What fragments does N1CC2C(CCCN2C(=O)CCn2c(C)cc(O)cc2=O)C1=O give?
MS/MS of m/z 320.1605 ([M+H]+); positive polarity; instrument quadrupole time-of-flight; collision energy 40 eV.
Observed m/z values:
108.045 3
124.076 3
126.056 100
139.087 2
141.103 20
180.066 11
195.113 17
CCS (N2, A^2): 179.0
